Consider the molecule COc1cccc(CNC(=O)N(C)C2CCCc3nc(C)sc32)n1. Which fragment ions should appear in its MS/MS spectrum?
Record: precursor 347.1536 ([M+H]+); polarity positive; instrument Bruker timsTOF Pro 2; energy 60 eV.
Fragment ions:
67.0542:15.0,
77.0384:38.8,
94.0655:17.3,
111.0265:100.0,
118.0657:9.2,
122.0602:44.5,
152.0531:57.8
